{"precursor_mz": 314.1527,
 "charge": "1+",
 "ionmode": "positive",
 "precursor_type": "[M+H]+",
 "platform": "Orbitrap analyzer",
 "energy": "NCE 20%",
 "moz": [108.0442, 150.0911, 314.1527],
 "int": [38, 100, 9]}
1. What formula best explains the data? C14H23N3O3S
2. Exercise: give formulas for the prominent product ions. 150.0911 C9H12NO+; 108.0442 C6H6NO+
3. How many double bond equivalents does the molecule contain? 5
4. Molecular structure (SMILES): CCCOc1ccc(CN2CCC(NS(C)(=O)=O)C2)cn1
5. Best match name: N-{1-[(6-PROPOXYPYRIDIN-3-YL)METHYL]PYRROLIDIN-3-YL}METHANESULFONAMIDE
